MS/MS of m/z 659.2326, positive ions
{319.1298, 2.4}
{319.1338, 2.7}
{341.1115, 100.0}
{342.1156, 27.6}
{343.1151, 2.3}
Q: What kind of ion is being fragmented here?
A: [2M+Na]+
Q: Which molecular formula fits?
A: C17H14N6O
Q: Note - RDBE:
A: 14
Q: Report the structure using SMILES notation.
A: O=C(NCc1ccnc(-n2cccn2)c1)c1n[nH]c2ccccc12
Q: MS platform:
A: Bruker timsTOF Pro 2
Q: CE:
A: stepped 20/40/60 eV
Q: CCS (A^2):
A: 237.2
